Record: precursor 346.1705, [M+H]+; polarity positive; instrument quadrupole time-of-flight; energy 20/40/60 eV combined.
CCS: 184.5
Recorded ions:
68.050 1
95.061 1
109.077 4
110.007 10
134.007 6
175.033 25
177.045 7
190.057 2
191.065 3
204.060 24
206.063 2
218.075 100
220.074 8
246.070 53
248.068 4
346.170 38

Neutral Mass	345.1623
Precursor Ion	C17H24N5OS+
Fragments	246.070 C12H12N3OS+; 218.075 C11H12N3S+; 175.033 C9H7N2S+
Formula	C17H23N5OS
Rdbe	9
Groups	amide; tertiary amine; aniline nitrogen; piperazine; thiophene; pyrimidine
Smiles	Cc1cc(N(C)CC(=O)N2CCN(C)CC2)nc(-c2cccs2)n1
